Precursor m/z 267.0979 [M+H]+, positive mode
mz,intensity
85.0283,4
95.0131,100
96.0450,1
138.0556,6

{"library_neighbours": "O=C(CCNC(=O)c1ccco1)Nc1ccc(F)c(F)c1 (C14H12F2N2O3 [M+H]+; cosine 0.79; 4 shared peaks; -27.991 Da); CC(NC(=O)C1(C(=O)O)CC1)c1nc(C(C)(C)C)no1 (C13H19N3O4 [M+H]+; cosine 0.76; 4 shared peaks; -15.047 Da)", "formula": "C12H14N2O5", "smiles": "O=C1CC(NC(=O)C(C)NC(=O)c2ccco2)CO1", "name": "2-[(furan-2-yl)formamido]-N-[(3S)-5-oxooxolan-3-yl]propanamide", "instrument": "Bruker timsTOF Pro 2", "collision_energy": "40 eV", "ccs": "155.3"}
